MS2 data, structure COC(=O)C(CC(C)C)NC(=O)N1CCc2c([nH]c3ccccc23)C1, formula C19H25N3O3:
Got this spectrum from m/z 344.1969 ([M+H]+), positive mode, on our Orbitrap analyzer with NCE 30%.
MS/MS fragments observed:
MZ:144.0802; intensity:8
MZ:156.0802; intensity:6
MZ:171.0908; intensity:3
MZ:173.1067; intensity:2
MZ:199.0860; intensity:100
MZ:284.1753; intensity:3
